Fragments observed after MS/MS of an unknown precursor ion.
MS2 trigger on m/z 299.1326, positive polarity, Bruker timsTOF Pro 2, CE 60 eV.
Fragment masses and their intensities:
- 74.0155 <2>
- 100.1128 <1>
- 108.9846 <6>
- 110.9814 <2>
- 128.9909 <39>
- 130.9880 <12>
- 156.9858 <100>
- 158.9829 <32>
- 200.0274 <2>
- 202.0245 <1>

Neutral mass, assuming [M+H]+: 299.1326 - 1.0073 = 298.1253 Da.
formula_candidates=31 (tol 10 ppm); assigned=C15H20ClFN2O; error=+1.7 ppm; rdbe=6
The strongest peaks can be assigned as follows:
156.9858 C7H3ClFO+, loss of C8H18N2
128.9909 C6H3ClF+, loss of C9H18N2O
These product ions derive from CC1CCN(CCNC(=O)c2ccc(Cl)cc2F)CC1, molecular formula C15H20ClFN2O.
